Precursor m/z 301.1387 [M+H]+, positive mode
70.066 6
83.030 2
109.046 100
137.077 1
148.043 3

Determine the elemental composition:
C14H21FN2O2S
Any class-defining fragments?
109.046 = fluorobenzyl
Proposed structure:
CC(Cc1ccccc1F)NC1CC(NS(C)(=O)=O)C1
Compound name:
N-(3-{[1-(2-fluorophenyl)propan-2-yl]amino}cyclobutyl)methanesulfonamide
MS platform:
Bruker timsTOF Pro 2
Energy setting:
40 eV
Collision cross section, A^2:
166.4
